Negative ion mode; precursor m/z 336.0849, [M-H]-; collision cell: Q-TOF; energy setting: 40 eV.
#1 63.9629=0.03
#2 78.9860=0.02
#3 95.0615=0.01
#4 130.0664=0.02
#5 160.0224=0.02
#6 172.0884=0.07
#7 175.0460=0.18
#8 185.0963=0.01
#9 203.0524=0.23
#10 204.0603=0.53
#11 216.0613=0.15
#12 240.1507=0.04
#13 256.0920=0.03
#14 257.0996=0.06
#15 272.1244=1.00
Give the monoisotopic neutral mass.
337.0919
Formulas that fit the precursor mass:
C7H12F5N7O3 (0.0 ppm), C15H19N3O2S2 (+0.9 ppm), C11H15F3N5O2P (+1.9 ppm), C10H14F3N7OS (-3.2 ppm), C12H12FN7O4 (-3.9 ppm); 83 CHNOPSFCl formulas within 10 ppm
Suggest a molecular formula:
C15H19N3O2S2
Output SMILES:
CCc1ccc(-c2nnc(SCC3(C)CS(=O)(=O)C3)[nH]2)cc1
Name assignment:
3-({[5-(4-ethylphenyl)-4H-1,2,4-triazol-3-yl]sulfanyl}methyl)-3-methyl-1lambda6-thietane-1,1-dione
